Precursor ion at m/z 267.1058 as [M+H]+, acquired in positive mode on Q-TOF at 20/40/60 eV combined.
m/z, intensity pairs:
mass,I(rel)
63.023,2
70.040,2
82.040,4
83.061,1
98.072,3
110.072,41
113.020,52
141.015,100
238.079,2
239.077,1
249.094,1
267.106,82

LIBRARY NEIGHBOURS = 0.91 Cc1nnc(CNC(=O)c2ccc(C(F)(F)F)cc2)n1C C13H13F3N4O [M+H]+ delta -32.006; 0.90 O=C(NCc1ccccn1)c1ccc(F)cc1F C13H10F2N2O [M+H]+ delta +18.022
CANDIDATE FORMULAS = C12H12F2N4O (+2.3 ppm), C10H18O8 (-6.2 ppm), C8H19N4O2PS (+7.1 ppm), C13H21Cl2F (-7.2 ppm), C7H15FN6O2S (+9.0 ppm); 19 CHNOPSFCl formulas within 10 ppm
FORMULA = C12H12F2N4O
FRAGMENTS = 141.015 C7H3F2O+; 113.020 C6H3F2+; 110.072 C5H8N3+
SMILES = CCn1cnnc1CNC(=O)c1cc(F)ccc1F
